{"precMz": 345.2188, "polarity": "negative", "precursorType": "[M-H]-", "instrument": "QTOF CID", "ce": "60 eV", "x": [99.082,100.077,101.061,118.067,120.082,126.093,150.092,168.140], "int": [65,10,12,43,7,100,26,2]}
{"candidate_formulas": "C20H30N2O3 (+1.3 ppm), C19H35ClO3 (-4.0 ppm), C13H27FN8O2 (+5.7 ppm), C20H33ClF2 (+6.3 ppm), C20H30F4 (-6.6 ppm); 19 CHNOPSFCl formulas within 10 ppm", "formula": "C20H30N2O3", "fragments": "150.092 C9H12NO-; 126.093 C7H12NO-; 118.067 C8H8N-; 100.077 C5H10NO-; 99.082 C6H11O-", "groups": "amide; methoxy; benzene ring; piperidine", "smiles": "COC(C)c1cccc(NC(=O)C2CCCN(C(=O)C(C)(C)C)C2)c1"}
